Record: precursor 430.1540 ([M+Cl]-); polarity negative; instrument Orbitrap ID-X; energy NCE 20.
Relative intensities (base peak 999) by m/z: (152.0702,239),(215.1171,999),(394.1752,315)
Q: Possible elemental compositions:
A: C22H25N3O4 (+0.2 ppm), C19H29ClF3NO2 (+1.8 ppm), C16H31Cl2N5O2 (-2.2 ppm), C19H32ClF2NOS (-3.8 ppm); 43 CHNOPSFCl formulas within 5 ppm
Q: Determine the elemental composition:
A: C22H25N3O4
Q: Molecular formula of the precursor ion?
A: C22H25ClN3O4-
Q: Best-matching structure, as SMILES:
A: COc1cc(NC(=O)Nc2ccc3c(c2)CCCN3C(=O)C2CC2)cc(OC)c1
